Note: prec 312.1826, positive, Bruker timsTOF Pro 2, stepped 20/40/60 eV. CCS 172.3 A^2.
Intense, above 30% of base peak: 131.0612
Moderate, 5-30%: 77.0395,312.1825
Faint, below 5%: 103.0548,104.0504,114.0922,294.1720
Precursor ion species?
[M+H]+
Composition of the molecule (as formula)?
C17H21N5O
Peaks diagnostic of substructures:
77.0395 = phenyl
How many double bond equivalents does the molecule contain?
10
Putative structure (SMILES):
OC1CC(Cn2cccn2)CC1NCc1cccc2cn[nH]c12
